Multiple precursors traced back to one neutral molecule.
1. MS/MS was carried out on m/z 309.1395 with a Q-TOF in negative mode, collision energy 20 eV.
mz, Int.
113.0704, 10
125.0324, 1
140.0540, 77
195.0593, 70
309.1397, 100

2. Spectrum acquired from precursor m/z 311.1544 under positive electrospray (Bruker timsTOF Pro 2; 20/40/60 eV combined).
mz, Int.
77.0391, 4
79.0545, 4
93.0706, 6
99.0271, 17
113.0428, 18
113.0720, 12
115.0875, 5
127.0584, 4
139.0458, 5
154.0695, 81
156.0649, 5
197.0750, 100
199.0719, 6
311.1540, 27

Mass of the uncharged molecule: 310.1468 from 309.1395 as [M-H]-; 310.1471 from 311.1544 as [M+H]+.
Formula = C14H22N4O2S
Fragments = from the [M-H]- precursor, 195.0593 C9H11N2OS-; 140.0540 C7H10NS-; 113.0704 C5H9N2O-
Smiles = CC1CN(C(=O)NCc2nc(C(C)(C)C)cs2)CC(=O)N1
Name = N-[(4-tert-butyl-1,3-thiazol-2-yl)methyl]-3-methyl-5-oxopiperazine-1-carboxamide
